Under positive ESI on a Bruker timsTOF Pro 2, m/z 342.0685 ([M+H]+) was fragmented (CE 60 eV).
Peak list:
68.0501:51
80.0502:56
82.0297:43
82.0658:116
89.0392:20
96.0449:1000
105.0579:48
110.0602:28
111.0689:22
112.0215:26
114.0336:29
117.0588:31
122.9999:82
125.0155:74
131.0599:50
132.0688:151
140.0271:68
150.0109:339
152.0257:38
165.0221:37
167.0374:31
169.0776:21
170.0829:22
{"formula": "C14H16ClN3O3S", "smiles": "Cc1ccc(Cl)cc1-c1noc(CC2CNCCS2(=O)=O)n1"}
